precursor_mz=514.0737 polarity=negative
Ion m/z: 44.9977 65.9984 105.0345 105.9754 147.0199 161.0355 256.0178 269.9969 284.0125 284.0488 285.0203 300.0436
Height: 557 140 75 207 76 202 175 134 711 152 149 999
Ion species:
[M+HCOO]-
Best-fit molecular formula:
C22H19N3O5S2
To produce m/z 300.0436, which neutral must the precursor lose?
C9H10O4S
Name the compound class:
Organoheterocyclic compounds > Benzimidazoles
Proposed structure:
COc1cc2ncn(-c3cc(OCc4ccccc4S(C)(=O)=O)c(C#N)s3)c2cc1OC
Which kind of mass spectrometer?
Orbitrap ID-X, MSn scans merged into one pseudo-MS2
Which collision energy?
merged NCE 15/20/40/60
